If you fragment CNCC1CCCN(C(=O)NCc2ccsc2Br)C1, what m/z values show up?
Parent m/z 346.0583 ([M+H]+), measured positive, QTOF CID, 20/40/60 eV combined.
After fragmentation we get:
strong (>30%): 96.081 155.118 174.921 346.059
medium (5-30%): 98.097 124.076 129.139 315.017
weak (<5%): 96.004 303.052
